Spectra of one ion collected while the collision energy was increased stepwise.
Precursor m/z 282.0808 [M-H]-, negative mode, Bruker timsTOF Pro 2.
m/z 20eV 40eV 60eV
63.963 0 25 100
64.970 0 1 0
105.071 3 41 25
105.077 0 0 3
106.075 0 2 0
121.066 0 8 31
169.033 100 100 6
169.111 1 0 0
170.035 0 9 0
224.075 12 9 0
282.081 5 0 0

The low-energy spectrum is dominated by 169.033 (C8H9O2S-), the high-energy spectrum by 63.963 (O2S-).
FRAGMENTS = 224.075 C11H14NO2S-, 169.033 C8H9O2S-, 105.071 C8H9-, 63.963 O2S-
FORMULA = C13H17NO4S
SMILES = C=CCN(CC(=O)O)S(=O)(=O)c1ccc(C)c(C)c1
